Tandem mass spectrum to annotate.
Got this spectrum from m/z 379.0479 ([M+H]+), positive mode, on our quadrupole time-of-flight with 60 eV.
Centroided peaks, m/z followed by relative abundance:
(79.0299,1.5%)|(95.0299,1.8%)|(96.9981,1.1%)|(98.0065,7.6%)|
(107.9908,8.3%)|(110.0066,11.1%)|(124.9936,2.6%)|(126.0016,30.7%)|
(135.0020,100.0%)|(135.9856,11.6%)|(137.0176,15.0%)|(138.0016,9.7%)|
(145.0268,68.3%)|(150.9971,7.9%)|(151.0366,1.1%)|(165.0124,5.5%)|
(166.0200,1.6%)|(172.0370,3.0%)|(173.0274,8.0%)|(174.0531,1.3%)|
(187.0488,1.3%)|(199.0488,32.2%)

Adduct [M+H]+ -> M = 379.0479 - 1.0073 = 378.0406 Da
Note: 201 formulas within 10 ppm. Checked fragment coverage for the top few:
C9H9F3N10S2 +0.3 ppm, 100%
C11H12F6N4S2 -0.4 ppm, 100%
C15H8F2N4O6 -1.5 ppm, 100%
C10H8F6N4O5 +1.9 ppm, 100%
C16H9F3N4O2S +2.1 ppm, 100%
The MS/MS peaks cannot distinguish C16H9F3N4O2S from C9H9F3N10S2. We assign C16H9F3N4O2S (+2.1 ppm error, RDBE 13).
Main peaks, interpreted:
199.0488 C9H6F3N2+, loss of C7H4N2O2S
145.0268 C7H4F3+, loss of C9H6N4O2S
135.9856 C6H2NOS+, loss of C10H8F3N3O
Matched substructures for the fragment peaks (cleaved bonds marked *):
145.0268 *c1ccc(C(F)(F)F)cc1
Confirmed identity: 3-({3-[4-(trifluoromethyl)phenyl]-1,2,4-oxadiazol-5-yl}methyl)-3H,4H-thieno[2,3-d]pyrimidin-4-one, C16H9F3N4O2S, O=c1c2ccsc2ncn1Cc1nc(-c2ccc(C(F)(F)F)cc2)no1
